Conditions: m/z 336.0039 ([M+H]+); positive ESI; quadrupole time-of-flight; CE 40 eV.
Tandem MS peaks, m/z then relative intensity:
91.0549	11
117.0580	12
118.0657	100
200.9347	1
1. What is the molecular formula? C15H11BrFNO2
2. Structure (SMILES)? O=C(OC1CCc2cccnc21)c1ccc(F)cc1Br
